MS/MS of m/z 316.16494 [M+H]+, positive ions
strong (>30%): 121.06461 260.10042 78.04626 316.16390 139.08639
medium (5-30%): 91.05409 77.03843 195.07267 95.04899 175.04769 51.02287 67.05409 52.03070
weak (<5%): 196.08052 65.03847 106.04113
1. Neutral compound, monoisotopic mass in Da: 315.1583
2. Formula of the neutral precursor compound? C17H21N3O3
3. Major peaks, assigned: 139.08639 C7H11N2O+; 121.06461 C8H9O+; 78.04626 C6H6+
4. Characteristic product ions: 121.06461 = methoxybenzyl; 91.05409 = benzyl/tropylium; 77.03843 = phenyl
5. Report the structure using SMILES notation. COc1ccc(CNC(=O)Cn2cnc(C(C)C)cc2=O)cc1
6. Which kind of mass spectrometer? Orbitrap ID-X, MSn scans merged into one pseudo-MS2
7. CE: NCE 20/40/45/60 merged
